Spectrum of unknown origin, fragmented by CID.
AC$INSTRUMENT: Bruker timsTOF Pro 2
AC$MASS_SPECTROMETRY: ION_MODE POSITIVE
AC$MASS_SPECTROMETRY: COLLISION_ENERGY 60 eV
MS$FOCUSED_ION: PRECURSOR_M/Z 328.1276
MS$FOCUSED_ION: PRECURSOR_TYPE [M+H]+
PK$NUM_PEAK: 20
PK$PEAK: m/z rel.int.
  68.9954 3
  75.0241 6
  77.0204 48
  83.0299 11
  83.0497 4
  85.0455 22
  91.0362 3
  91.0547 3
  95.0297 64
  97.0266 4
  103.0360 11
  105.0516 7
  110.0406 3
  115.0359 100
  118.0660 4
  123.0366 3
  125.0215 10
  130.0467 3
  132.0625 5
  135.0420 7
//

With [M+H]+ as the ion type, we get M = 328.1276 - 1.0073 = 327.1203.
Formula: C15H16F3N3O2, +2.6 ppm, RDBE 8 (one of 52 candidates at 10 ppm).
Here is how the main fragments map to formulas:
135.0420 C6H6F3+, loss of C9H11N3O2
132.0625 C6H8F2N+, loss of C9H9FN2O2
125.0215 C4H4F3O+, loss of C11H13N3O
115.0359 C6H5F2+, loss of C9H12FN3O2
105.0516 C5H7F2+, loss of C10H10FN3O2
103.0360 C5H5F2+, loss of C10H12FN3O2
83.0497 C5H7O+, loss of C10H10F3N3O
77.0204 C3H3F2+, loss of C12H14FN3O2
75.0241 C3H4FO+, loss of C12H13F2N3O
Candidate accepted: Cc1ccc(-c2noc(N3CCC(O)(C(F)(F)F)CC3)n2)cc1, C15H16F3N3O2.
